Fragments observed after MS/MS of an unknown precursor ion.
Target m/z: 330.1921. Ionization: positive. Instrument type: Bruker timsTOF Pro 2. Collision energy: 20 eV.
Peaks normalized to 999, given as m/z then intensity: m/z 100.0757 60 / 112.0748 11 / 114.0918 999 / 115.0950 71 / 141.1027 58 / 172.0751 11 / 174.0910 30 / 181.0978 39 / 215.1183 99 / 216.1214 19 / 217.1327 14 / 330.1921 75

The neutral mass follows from [M+H]+ as 330.1921 - 1.0073 = 329.1848 Da.
Accurate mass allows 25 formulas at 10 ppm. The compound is C17H23N5O2 (-1.1 ppm, 9 rings plus double bonds).
Interpretation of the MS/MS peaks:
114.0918 C6H12NO+, loss of C11H12N4O
100.0757 C5H10NO+, loss of C12H14N4O; methylene-morpholinium
Parts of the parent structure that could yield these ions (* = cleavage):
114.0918 *CCN1CCOCC1
100.0757 *CN1CCOCC1
Taken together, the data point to Cc1cccc(C)c1NC(=O)c1cn(CCN2CCOCC2)nn1 (C17H23N5O2).
